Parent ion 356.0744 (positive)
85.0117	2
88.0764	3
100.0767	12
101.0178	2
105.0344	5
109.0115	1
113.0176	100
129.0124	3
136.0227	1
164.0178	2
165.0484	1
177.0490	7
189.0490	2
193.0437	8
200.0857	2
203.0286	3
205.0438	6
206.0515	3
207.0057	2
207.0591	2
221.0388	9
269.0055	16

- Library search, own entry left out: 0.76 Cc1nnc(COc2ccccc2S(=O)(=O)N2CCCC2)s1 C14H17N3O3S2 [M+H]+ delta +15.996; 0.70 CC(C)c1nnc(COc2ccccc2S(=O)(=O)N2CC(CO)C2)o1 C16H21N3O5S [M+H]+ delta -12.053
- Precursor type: [M+H]+
- What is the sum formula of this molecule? C14H17N3O4S2
- Which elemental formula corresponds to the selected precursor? C14H18N3O4S2+
- Rings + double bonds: 8
- Canonical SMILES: c1ccc(OCc2nnc(C)s2)c(S(=O)(=O)N2CC(CO)C2)c1
- Compound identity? (1-{2-[(5-methyl-1,3,4-thiadiazol-2-yl)methoxy]benzenesulfonyl}azetidin-3-yl)methanol
- Instrument: Bruker timsTOF Pro 2
- Collision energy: 40 eV
- CCS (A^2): 173.8
